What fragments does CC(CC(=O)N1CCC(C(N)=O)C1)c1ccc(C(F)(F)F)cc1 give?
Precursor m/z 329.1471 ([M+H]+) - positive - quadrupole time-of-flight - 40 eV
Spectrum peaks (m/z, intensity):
70.065, int 19 "C4H8N+" / 86.060, int 35 "C4H8NO+" / 98.061, int 100 "C5H8NO+" / 115.087, int 68 "C5H11N2O+" / 133.045, int 16 / 153.052, int 32 / 159.042, int 41 "C8H6F3+" / 173.058, int 87 "C9H8F3+"
Collision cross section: 174.2
